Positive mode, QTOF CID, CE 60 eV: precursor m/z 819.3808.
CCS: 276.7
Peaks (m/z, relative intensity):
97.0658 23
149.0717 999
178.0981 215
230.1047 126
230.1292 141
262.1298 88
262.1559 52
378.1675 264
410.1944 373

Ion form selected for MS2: [2M+H]+
Molecular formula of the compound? C20H23N7O3
Which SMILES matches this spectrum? COC1(c2nc(-c3cnccn3)no2)CCN(C(=O)c2[nH]nc3c2CCCC3)CC1
